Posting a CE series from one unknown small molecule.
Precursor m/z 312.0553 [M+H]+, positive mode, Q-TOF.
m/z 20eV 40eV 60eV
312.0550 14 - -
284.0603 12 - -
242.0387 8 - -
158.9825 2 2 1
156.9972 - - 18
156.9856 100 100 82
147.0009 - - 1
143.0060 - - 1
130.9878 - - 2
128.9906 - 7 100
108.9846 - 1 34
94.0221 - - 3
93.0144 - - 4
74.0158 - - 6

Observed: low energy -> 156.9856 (C7H3ClFO+) base peak; high energy -> 128.9906 (C6H3ClF+) base peak.
Elemental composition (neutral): C13H11ClFN3O3
Candidate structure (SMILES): O=C(c1c(F)cccc1Cl)N1CCOC(c2ncon2)C1
